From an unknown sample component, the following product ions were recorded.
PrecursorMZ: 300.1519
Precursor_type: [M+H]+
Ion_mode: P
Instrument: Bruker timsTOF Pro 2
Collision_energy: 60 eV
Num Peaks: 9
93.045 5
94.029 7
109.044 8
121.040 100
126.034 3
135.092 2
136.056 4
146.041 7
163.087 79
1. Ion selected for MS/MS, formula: C17H19FN3O+
2. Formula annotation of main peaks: 163.087 C9H11N2O+, 121.040 C6H5N2O+, 109.044 C7H6F+
3. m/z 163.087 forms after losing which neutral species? C8H8FN
4. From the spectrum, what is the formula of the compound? C17H18FN3O
5. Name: 5-fluoro-1-{5-methyl-4H,5H,6H,7H-pyrazolo[1,5-a]pyridine-3-carbonyl}-2,3-dihydro-1H-indole
6. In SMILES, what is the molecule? C1Cc2cc(F)ccc2N1C(=O)c1cnn2c1CC(C)CC2
